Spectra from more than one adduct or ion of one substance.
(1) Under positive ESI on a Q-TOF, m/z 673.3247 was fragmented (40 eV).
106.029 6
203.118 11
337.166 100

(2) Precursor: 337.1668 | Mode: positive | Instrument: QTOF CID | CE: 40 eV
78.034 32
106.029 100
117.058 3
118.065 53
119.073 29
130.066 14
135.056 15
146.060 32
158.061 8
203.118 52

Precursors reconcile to 336.1587 from 673.3247 as [2M+H]+, 336.1595 from 337.1668 as [M+H]+.
Question: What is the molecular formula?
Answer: C19H20N4O2
Question: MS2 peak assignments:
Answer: from the [2M+H]+ precursor, 337.166 C19H21N4O2+, 203.118 C12H15N2O+, 106.029 C6H4NO+
Question: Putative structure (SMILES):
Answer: O=C(NCC1CC(=O)N(C2CC2)C1c1cccnc1)c1cccnc1
